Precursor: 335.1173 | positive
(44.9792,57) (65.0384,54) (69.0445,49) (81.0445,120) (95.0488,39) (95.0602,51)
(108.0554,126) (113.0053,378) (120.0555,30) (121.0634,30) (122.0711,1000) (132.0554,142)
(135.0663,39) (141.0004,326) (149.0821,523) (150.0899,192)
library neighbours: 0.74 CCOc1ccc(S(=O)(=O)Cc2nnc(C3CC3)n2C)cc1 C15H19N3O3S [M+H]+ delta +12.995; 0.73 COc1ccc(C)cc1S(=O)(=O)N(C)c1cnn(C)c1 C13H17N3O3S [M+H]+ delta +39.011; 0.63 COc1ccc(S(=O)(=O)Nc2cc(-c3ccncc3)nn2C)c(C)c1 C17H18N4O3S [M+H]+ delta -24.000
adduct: [M+H]+
candidate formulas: C15H18N4O3S (+0.2 ppm), C11H23FO8S (+0.8 ppm), C10H21F2N2O6P (-1.5 ppm), C9H19N8O2PS (+3.3 ppm); 41 CHNOPSFCl formulas within 5 ppm
formula: C15H18N4O3S
groups: sulfonamide, benzene ring, imidazole, pyrazole
smiles: CCOc1ccccc1S(=O)(=O)NCCn1ccn2nccc12
instrument: Orbitrap ID-X
collision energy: NCE 60%
